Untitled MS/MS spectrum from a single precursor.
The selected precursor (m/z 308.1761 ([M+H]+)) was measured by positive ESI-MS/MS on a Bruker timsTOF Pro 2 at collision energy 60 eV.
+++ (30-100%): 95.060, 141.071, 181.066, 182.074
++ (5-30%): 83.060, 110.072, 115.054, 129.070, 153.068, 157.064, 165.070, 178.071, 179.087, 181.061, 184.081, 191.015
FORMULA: C19H21N3O
SMILES: Cn1cc(CNC2CCCOc3c2ccc2ccccc32)cn1
